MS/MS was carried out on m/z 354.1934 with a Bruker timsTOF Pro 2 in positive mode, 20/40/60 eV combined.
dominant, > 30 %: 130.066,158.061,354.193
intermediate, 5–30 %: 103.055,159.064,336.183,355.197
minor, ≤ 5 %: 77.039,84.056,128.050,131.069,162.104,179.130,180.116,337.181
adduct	[M+H]+
neutral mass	353.1852
neutral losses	H2O (water) to 336.183
formula	C19H23N5O2
smiles	c1cn(C)c2cccc(C(=O)NCC3CC(c4nncn4C)CC3O)c12
